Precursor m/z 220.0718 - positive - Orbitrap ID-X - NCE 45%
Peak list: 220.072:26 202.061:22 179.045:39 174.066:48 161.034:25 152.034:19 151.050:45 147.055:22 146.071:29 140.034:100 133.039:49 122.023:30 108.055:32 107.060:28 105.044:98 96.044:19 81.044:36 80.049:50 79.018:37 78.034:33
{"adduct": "[M+H]+", "neutral_mass": "219.0644", "formula": "C10H9N3O3", "fragments": "174.066 C9H8N3O+; 140.034 C6H6NO3+; 80.049 C5H6N+", "smiles": "Cn1cc(-n2cc(C(=O)O)ccc2=O)cn1"}
